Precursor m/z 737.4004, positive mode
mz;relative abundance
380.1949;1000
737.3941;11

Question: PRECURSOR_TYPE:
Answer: [2M+Na]+
Question: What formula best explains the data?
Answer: C20H27N3O3
Question: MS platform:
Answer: Bruker timsTOF Pro 2
Question: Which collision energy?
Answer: 20 eV
Question: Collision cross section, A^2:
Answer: 275.4
